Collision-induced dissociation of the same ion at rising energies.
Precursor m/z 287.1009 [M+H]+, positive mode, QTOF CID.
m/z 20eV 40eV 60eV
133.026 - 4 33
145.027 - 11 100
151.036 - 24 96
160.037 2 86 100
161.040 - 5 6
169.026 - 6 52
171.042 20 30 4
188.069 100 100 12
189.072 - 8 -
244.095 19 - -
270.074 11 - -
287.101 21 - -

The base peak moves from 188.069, C9H9F3N+, at the lowest energy to 160.037, C7H5F3N+, at the highest.
FRAGMENTS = 270.074 C13H11F3NO2+; 244.095 C12H13F3NO+; 188.069 C9H9F3N+; 171.042 C9H6F3+; 169.026 C9H4F3+; 160.037 C7H5F3N+; 151.036 C9H5F2+; 145.027 C7H4F3+
FORMULA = C13H13F3N2O2
SMILES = CCN1C(=O)CC(C(N)=O)C1c1cc(F)c(F)c(F)c1
